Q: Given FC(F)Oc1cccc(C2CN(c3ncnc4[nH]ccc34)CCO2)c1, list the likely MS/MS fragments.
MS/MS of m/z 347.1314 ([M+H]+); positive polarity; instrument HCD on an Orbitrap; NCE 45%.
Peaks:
44.0495: 18 C2H6N+ / 93.0447: 16 / 134.0712: 13 / 161.0822: 100 C8H9N4+ / 223.0980: 20 C13H11N4+ / 235.0979: 88 C14H11N4+ / 279.1244: 11 C16H15N4O+ / 347.1311: 14 C17H17F2N4O2+
